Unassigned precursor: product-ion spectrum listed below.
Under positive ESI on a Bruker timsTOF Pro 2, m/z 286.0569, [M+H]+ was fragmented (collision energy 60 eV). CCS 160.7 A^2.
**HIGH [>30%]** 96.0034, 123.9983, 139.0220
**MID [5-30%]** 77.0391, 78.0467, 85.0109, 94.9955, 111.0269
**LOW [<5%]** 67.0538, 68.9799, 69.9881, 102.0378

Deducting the [M+H]+ adduct from the precursor gives 286.0569 - 1.0073 = 285.0496 Da.
37 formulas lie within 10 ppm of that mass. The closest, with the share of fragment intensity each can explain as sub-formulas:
C10H9F2N5OS +0.1 ppm, 100%
C12H15NO3S2 +1.0 ppm, 100%
C10H12FN5S2 -7.7 ppm, 100%
Fragment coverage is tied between C12H15NO3S2 and C10H12FN5S2; the assignment is C12H15NO3S2 (+1.0 ppm, RDBE 6).
Annotated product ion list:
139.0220 C7H7OS+, loss of C5H9NO2S
123.9983 C6H4OS+, loss of C6H12NO2S
111.0269 C6H7S+, loss of C6H9NO3S
96.0034 C5H4S+, loss of C7H12NO3S
94.9955 C5H3S+, loss of C7H13NO3S
85.0109 C4H5S+, loss of C8H11NO3S
Fragment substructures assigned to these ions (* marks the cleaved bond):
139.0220 *C(=O)c1ccc(CC)s1
123.9983 *Cc1ccc(C(*)=O)s1
111.0269 *c1ccc(CC)s1
96.0034 *Cc1ccc(*)s1
Best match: CCc1ccc(C(=O)NC2(C(=O)O)CCSC2)s1 [C12H15NO3S2]
